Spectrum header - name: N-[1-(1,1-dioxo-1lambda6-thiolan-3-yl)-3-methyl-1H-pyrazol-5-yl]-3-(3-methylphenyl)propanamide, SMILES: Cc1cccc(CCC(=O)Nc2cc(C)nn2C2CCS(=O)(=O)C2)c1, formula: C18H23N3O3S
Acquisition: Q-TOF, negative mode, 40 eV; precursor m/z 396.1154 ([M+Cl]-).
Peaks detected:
'96.057' '84' <C4H6N3->; '123.043' '8'; '145.063' '6'; '242.130' '100' <C14H16N3O->
CCS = 194.9
